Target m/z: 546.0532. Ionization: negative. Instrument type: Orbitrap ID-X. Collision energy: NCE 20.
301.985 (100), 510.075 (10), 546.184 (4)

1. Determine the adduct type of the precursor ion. [M+Cl]-
2. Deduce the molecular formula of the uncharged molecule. C24H21ClF3NO4S
3. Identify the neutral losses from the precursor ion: ClH (hydrogen chloride) to 510.075
4. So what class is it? Sulfanilides
5. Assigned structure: c1c(F)ccc(C(C)N(c2cc(F)ccc2F)S(=O)(=O)c2ccc(Cl)cc2)c1CCCC(=O)O
